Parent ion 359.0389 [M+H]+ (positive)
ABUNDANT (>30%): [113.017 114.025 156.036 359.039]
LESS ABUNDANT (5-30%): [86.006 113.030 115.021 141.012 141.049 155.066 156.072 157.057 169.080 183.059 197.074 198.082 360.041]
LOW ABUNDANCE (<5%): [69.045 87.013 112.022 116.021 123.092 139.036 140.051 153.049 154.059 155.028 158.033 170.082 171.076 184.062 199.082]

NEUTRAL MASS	358.0310
FORMULA	C15H16Cl2N2O2S
PRECURSOR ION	C15H17Cl2N2O2S+
SMILES	c1(NC(=O)COc2cc(Cl)ccc2Cl)scnc1C(C)(C)C
INSTRUMENT	Bruker timsTOF Pro 2
COLLISION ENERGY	20/40/60 eV combined
CCS	181.5
